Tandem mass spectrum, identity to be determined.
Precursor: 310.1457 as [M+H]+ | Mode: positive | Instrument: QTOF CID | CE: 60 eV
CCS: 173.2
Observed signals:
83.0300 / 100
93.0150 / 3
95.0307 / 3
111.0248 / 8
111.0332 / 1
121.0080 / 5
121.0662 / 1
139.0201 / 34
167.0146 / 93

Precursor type [M+H]+; M(neutral) = 310.1457 - 1.0073 = 309.1384 Da.
29 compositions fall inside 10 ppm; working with C16H20FNO4 (+2.5 ppm; RDBE 7).
Here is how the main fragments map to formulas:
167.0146 C8H4FO3+, loss of C8H17NO
139.0201 C7H4FO2+, loss of C9H17NO2
121.0080 C7H2FO+, loss of C9H19NO3
111.0248 C6H4FO+, loss of C10H17NO3
Fragment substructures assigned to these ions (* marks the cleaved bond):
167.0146 *C(=O)c1ccc(C(=O)O)cc1F
139.0201 *c1ccc(C(=O)O)cc1F
On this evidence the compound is 3-fluoro-4-[3-(hydroxymethyl)-3-propylpyrrolidine-1-carbonyl]benzoic acid (C16H20FNO4), SMILES CCCC1(CO)CCN(C(=O)c2ccc(C(=O)O)cc2F)C1.
